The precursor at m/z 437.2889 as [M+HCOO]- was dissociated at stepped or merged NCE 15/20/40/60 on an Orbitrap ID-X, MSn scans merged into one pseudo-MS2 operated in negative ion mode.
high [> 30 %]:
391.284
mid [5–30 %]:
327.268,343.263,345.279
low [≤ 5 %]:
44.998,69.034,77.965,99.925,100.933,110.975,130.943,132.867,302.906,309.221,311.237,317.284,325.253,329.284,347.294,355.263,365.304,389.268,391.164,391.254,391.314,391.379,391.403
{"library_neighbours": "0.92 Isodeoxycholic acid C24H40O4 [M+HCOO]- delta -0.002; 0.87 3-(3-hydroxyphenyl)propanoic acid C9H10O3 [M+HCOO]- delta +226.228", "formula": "C24H40O4", "fragments": "391.284 C24H39O4-; 345.279 C23H37O2-; 343.263 C23H35O2-", "neutral_losses": "CH2O2 (formic acid from the adduct) to 391.284", "class": "Steroids and steroid derivatives / Bile acids, alcohols and derivatives", "np_class": "Terpenoids > Steroids > Cholane steroids", "name": "Deoxycholic acid", "smiles": "CC(CCC(=O)O)C1CCC2C3CCC4CC(O)CCC4(C)C3CC(O)C12C"}
